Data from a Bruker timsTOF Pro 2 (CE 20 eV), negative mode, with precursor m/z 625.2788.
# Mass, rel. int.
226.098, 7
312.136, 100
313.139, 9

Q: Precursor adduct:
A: [2M-H]-
Q: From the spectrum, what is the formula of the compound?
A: C17H19N3O3
Q: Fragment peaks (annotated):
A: 312.136 C17H18N3O3-; 226.098 C13H12N3O-
Q: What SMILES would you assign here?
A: CC(CN(C(=O)c1ccc(-n2cccn2)cc1)C1CC1)C(=O)O
